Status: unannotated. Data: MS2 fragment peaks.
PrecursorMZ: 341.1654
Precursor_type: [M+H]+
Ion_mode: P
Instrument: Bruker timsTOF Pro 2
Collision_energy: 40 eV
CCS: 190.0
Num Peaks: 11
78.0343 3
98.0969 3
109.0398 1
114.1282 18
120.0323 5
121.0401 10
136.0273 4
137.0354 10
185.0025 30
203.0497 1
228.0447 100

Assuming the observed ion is [M+H]+, M is 341.1654 - 1.0073 = 340.1581 Da.
Of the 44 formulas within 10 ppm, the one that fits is C15H24N4O3S (+3.6 ppm, RDBE 6).
Given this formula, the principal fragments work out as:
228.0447 C8H10N3O3S+, loss of C7H15N
185.0025 C6H5N2O3S+, loss of C9H20N2
121.0401 C6H5N2O+, loss of C9H20N2O2S
120.0323 C6H4N2O+, loss of C9H21N2O2S
114.1282 C7H16N+, loss of C8H9N3O3S
78.0343 C5H4N+, loss of C10H21N3O3S
Annotation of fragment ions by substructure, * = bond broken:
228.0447 *C(=O)Nc1ccc(S(=O)(=O)N(C)C)cn1
185.0025 *C(=O)Nc1ccc(S(*)(=O)=O)cn1
121.0401 *C(=O)Nc1ccc(*)cn1
120.0323 *C(=O)Nc1ccc(*)cn1
Result: 3-tert-butyl-N-[5-(dimethylsulfamoyl)pyridin-2-yl]azetidine-1-carboxamide | C15H24N4O3S | N(C(=O)N1CC(C(C)(C)C)C1)c1ccc(S(=O)(=O)N(C)C)cn1
